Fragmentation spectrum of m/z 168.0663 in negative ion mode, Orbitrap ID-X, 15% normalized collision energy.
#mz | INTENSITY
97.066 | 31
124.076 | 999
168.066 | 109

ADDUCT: [M-H]-
NEUTRAL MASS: 169.0739
FORMULA: C8H11NO3
FRAGMENTS: 124.076 C7H10NO-
GROUPS: carboxylic acid
NAME: 5-tert-butyl-1,3-oxazole-4-carboxylic acid
SMILES: CC(C)(C)c1ocnc1C(=O)O
